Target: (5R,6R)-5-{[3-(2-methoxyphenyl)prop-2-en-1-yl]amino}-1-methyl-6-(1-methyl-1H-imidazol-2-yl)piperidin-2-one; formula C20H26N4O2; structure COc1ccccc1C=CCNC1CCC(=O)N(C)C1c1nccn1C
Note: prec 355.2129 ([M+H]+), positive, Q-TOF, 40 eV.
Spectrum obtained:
strong (>30%): 147.081 [C10H11O+] 91.055 [C7H7+]
medium (5-30%): 117.070 [C9H9+] 132.057 [C7H6N3+] 115.055 [C9H7+] 107.050 [C7H7O+] 119.086 [C9H11+] 241.135 [C15H17N2O+] 83.060 [C4H7N2+]
weak (<5%): 139.087 [C7H11N2O+] 95.060 [C5H7N2+] 131.050 [C9H7O+] 150.103 [C8H12N3+]
